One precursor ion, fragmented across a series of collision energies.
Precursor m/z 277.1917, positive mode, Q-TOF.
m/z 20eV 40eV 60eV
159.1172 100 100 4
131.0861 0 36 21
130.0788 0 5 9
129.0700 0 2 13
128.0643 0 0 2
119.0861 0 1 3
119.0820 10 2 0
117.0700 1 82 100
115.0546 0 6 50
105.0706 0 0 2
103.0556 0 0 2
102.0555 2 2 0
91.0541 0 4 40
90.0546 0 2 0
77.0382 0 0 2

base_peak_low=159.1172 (C12H15+); base_peak_high=117.0700 (C9H9+)
Q: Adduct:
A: [M+H]+
Q: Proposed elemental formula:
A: C16H24N2O2
Q: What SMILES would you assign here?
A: COC(CN)C(=O)NC(C)c1ccc2c(c1)CCCC2
Q: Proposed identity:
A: 3-amino-2-methoxy-N-[1-(5,6,7,8-tetrahydronaphthalen-2-yl)ethyl]propanamide
